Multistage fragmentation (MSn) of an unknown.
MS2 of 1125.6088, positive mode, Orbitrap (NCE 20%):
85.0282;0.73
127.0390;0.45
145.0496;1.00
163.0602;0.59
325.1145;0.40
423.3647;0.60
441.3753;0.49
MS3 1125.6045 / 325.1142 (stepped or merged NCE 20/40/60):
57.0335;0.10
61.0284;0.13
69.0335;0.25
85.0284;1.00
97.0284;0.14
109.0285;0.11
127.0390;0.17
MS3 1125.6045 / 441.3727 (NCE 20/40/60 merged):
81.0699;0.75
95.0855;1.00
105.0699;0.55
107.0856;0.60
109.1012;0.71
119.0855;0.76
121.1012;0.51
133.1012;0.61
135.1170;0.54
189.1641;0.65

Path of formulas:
C54H93O24+, minus C42H72O14 gives C12H21O10+
{"adduct": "[M+H]+", "formula": "C54H92O24", "np_class": "Terpenoids / Triterpenoids / Cucurbitane triterpenoids", "smiles": "CC(CCC(OC1OC(CO)C(O)C(O)C1OC1OC(CO)C(O)C(O)C1O)C(C)(C)O)C1CCC2(C)C3CC=C4C(CCC(OC5OC(COC6OC(CO)C(O)C(O)C6O)C(O)C(O)C5O)C4(C)C)C3(C)C(O)CC12C", "name": "Mogroside IV", "reported_from": "Siraitia grosvenorii, Siraitia siamensis"}
